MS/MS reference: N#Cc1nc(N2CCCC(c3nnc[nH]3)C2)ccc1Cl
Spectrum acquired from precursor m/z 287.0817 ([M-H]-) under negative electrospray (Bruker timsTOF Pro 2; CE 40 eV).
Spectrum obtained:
strong (>30%): 122.0719 152.0021
medium (5-30%): 81.0335 107.0486 124.9906 134.0718 287.0826
weak (<5%): 94.0406 120.0553 149.0828
